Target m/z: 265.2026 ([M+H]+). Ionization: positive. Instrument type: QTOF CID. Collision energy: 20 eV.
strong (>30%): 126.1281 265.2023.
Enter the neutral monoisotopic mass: 264.1950. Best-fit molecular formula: C14H24N4O. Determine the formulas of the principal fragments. 126.1281 C8H16N+. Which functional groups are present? amide; tertiary amine; pyrazole; long alkyl chain. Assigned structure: Cc1cc(NC(=O)CN2CCCCCCC2)n(C)n1. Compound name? 2-(azocan-1-yl)-N-(1,3-dimethyl-1H-pyrazol-5-yl)acetamide.
